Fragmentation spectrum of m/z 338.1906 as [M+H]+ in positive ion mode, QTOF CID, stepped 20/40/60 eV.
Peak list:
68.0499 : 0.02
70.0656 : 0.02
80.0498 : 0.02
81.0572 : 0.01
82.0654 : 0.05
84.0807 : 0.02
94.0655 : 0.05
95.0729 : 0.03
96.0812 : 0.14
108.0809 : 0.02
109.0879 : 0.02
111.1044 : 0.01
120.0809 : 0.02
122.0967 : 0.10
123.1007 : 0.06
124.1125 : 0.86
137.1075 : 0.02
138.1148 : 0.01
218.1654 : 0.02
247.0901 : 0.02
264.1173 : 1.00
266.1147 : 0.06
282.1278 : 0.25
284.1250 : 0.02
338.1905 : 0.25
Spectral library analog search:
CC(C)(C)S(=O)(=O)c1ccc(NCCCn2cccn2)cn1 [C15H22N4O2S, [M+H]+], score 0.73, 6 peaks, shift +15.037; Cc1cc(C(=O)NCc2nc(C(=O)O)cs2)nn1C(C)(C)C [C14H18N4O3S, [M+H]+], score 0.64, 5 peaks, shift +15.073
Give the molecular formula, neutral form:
C17H27N3O2S
Assign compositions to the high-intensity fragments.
282.1278 C13H20N3O2S+, 264.1173 C13H18N3OS+, 124.1125 C8H14N+, 122.0967 C8H12N+, 96.0812 C6H10N+, 95.0729 C6H9N+, 94.0655 C6H8N+, 82.0654 C5H8N+
Structural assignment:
C=CCN1CCC(Nc2ccc(S(=O)(=O)C(C)(C)C)nc2)CC1
